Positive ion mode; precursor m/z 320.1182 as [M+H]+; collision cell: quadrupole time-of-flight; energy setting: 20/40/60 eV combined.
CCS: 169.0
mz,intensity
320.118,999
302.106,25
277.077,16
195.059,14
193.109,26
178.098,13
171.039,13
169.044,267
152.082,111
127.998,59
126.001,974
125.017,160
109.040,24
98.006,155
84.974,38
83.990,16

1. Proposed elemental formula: C14H17N5O2S
2. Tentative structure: COc1ccnc(N2CCN(C(=O)c3csc(C)n3)CC2)n1
